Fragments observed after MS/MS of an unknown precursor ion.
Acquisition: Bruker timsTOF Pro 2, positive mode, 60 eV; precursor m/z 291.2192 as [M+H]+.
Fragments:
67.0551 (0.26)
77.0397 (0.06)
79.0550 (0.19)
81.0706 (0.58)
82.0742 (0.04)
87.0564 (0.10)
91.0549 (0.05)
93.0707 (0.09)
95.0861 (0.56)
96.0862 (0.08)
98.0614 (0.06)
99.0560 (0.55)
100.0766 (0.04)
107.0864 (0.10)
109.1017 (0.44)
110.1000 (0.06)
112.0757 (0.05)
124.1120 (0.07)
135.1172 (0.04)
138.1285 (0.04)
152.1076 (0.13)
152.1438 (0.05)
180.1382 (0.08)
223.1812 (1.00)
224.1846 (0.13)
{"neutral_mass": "290.2107", "precursor_ion": "C16H27N4O+", "fragments": "223.1812 C13H23N2O+; 95.0861 C7H11+; 81.0706 C6H9+", "formula": "C16H26N4O", "rdbe": "6", "groups": "urea; piperidine; imidazole", "name": "N-[2-(1H-imidazol-1-yl)ethyl]-3-azaspiro[5.5]undecane-3-carboxamide", "smiles": "O=C(NCCn1ccnc1)N1CCC2(CCCCC2)CC1"}
